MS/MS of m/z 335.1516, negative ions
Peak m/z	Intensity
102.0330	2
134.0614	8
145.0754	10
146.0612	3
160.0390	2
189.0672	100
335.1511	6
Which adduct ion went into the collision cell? [M-H]-. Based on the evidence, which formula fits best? C19H20N4O2. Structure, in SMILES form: CN(Cc1cccc(C#N)c1)C(=O)NCCc1cccc(C(N)=O)c1. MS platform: Bruker timsTOF Pro 2. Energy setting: 20 eV. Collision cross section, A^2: 178.4.
